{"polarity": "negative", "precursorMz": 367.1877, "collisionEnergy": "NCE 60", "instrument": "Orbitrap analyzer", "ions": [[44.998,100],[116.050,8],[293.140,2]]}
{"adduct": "[M+HCOO]-", "neutral_mass": "322.1893", "formula": "C17H26N2O4", "fragments": "116.050 C8H6N-", "smiles": "COCC(O)CN(CCO)CC(O)Cn1ccc2ccccc21", "name": "1-[(2-HYDROXY-3-METHOXYPROPYL)(2-HYDROXYETHYL)AMINO]-3-(1H-INDOL-1-YL)PROPAN-2-OL"}
